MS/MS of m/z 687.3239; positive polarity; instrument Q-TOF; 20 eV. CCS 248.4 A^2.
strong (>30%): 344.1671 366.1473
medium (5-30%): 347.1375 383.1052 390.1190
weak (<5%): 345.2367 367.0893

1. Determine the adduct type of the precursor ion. [2M+H]+
2. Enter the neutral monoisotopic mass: 343.1584
3. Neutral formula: C20H22FNO3
